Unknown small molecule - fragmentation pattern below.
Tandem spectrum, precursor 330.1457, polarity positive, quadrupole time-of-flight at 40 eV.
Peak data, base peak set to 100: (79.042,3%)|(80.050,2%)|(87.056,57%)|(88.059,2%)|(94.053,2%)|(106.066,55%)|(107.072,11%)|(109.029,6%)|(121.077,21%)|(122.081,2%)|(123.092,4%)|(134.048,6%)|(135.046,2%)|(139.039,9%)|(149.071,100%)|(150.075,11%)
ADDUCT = [M+H]+
FORMULA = C17H19N3O4
NAME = 3-[2-(1,3-dioxaindan-5-yloxy)ethyl]-1-[1-(pyridin-3-yl)ethyl]urea
SMILES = CC(NC(=O)NCCOc1ccc2c(c1)OCO2)c1cccnc1
